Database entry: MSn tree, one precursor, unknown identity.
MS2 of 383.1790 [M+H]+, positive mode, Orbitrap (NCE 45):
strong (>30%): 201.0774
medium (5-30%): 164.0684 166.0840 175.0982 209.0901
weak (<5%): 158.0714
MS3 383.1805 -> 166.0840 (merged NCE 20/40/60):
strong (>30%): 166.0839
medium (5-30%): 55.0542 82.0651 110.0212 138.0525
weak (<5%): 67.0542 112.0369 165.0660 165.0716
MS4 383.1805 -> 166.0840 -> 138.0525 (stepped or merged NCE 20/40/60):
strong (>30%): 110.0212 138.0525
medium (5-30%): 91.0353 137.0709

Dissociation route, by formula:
C17H22F3N6O+ -(C10H11N5O)-> C7H11F3N+ -(C2H4)-> C5H7F3N+
What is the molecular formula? C17H21F3N6O. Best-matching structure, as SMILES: O=C(NCc1ccnc(-n2ccnc2)c1)NCC1CCN(CC(F)(F)F)C1.
